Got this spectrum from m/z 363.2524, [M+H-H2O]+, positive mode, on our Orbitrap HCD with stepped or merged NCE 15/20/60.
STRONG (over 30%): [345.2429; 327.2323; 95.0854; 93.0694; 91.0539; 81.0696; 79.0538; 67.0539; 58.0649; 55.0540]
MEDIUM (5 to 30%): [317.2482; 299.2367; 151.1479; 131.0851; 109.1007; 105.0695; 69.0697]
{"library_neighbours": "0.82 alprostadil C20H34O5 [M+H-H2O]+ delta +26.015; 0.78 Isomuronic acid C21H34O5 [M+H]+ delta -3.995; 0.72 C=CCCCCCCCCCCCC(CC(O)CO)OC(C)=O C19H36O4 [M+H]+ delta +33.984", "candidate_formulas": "C22H36O5 (-1.5 ppm), C18H32F4N4 (-1.6 ppm), C13H30F2N10O (-4.0 ppm); 13 CHNOPSFCl formulas within 5 ppm", "formula": "C22H36O5", "rdbe": "5", "smiles": "CCCCC(C)CC(O)C=CC1C(O)CC(=O)C1CCCCC=CC(=O)O", "name": "Limaprost"}
